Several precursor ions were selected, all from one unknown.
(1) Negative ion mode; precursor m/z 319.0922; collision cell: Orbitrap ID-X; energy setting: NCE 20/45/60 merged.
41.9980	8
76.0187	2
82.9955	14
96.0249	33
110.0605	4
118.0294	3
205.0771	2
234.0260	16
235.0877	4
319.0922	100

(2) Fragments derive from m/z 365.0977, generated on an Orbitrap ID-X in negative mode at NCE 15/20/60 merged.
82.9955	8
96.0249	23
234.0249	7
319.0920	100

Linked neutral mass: 320.0995 from 319.0922 as [M-H]-; 320.0995 from 365.0977 as [M+HCOO]-
{"formula": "C16H17FN2O2S", "fragments": "from the [M+HCOO]- precursor, 319.0920 C16H16FN2O2S-, 96.0249 C5H3FN-, 82.9955 C4H3S-", "smiles": "O=C(NC(c1cccs1)C1CCOCC1)c1cncc(F)c1"}
